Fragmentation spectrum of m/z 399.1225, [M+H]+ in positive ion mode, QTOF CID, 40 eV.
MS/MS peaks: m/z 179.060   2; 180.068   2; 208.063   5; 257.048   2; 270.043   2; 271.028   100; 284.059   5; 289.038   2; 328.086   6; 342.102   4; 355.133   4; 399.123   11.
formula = C20H19ClN4O3
smiles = CN1CCCN(C(=O)c2cc(-c3ccco3)n(-c3cccc(Cl)c3)n2)CC1=O
